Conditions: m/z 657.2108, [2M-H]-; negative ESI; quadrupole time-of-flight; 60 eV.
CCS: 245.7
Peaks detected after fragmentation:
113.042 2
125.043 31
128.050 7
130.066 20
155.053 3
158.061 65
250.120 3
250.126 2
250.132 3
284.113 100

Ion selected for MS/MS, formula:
C36H37N2O6S2-
What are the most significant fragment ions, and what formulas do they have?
284.113 C17H18NOS-; 158.061 C10H8NO-; 130.066 C9H8N-; 128.050 C9H6N-; 125.043 C7H9S-
Molecular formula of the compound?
C18H19NO3S
Top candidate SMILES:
O=C(c1cc(C)c(CC)s1)N1CCC(C(=O)O)c2ccccc21
Record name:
1-(5-ethyl-4-methylthiophene-2-carbonyl)-1,2,3,4-tetrahydroquinoline-4-carboxylic acid
